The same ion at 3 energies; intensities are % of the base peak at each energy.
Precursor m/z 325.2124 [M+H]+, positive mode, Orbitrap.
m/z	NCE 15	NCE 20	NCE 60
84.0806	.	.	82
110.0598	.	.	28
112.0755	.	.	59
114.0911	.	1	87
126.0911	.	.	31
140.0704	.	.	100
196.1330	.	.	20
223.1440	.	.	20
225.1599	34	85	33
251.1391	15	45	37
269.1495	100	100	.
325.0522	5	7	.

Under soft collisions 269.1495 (C13H21N2O4+) leads; under hard collisions 140.0704 (C7H10NO2+) leads.
Fragments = 269.1495 C13H21N2O4+; 251.1391 C13H19N2O3+; 225.1599 C12H21N2O2+; 223.1440 C12H19N2O2+; 196.1330 C11H18NO2+; 140.0704 C7H10NO2+; 126.0911 C7H12NO+; 114.0911 C6H12NO+
Formula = C17H28N2O4
Smiles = CC(C)(C)OC(=O)N1CCCC(C(=O)N2CC3COCC3C2)C1
